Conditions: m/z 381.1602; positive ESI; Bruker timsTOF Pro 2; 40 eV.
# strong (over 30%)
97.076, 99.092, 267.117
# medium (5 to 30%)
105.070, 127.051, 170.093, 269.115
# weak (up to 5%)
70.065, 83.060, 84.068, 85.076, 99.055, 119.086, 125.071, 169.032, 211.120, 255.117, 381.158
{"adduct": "[M+H]+", "formula": "C17H24N4O4S", "groups": "amide, tertiary amine, sulfonamide, urea, benzene ring, piperazine", "smiles": "Cc1ccc(S(=O)(=O)N2CCN(CC(=O)N3CCNC3=O)CC2)c(C)c1"}
